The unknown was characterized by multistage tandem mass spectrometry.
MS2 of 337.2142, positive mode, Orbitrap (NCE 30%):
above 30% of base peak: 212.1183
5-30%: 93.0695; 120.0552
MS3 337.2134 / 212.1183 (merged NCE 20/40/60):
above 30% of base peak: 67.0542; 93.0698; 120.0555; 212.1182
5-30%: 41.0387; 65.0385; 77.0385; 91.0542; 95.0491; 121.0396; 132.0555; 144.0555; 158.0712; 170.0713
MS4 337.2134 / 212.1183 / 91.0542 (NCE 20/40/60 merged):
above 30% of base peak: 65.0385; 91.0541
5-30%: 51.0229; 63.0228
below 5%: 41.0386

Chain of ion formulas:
C19H25N6+, minus C6H11N3 gives C13H14N3+, minus C6H7N3 gives C7H7+
Q: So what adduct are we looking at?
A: [M+H]+
Q: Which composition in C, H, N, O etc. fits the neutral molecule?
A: C19H24N6
Q: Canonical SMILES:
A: c1ccc(C#N)nc1N1C2CCC1CC(n1cc(C(C)(C)C)nn1)C2
